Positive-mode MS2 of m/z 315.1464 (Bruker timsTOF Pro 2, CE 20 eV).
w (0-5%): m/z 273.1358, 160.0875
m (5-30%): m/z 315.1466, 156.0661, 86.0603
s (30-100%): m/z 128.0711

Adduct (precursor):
[M+H]+
Neutral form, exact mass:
314.1379
Formula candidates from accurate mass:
C13H25ClF2N2S (-1.2 ppm), C9H18N10OS (+1.7 ppm), C16H18N4O3 (+3.9 ppm), C13H22ClF3N2O (+5.9 ppm), C21H18N2O (-8.9 ppm); 40 CHNOPSFCl formulas within 10 ppm
Composition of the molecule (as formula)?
C16H18N4O3
Predicted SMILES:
CC(=O)N1CC(O)CC1C(=O)Nc1cnn(-c2ccccc2)c1
Identify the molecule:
(2R,4R)-1-acetyl-4-hydroxy-N-(1-phenyl-1H-pyrazol-4-yl)pyrrolidine-2-carboxamide
